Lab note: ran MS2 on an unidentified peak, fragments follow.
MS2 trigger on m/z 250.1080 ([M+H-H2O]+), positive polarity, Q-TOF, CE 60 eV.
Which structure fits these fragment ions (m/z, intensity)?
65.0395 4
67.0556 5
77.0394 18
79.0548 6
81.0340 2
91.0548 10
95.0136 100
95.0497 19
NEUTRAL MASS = 267.1107
PRECURSOR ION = C13H16NO4+
FRAGMENTS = 95.0497 C6H7O+, 95.0136 C5H3O2+, 77.0394 C6H5+
FORMULA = C13H17NO5
RDBE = 6
GROUPS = carboxylic acid; amide; furan
SMILES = O=C(NCC(C(=O)O)C1CCOCC1)c1ccoc1
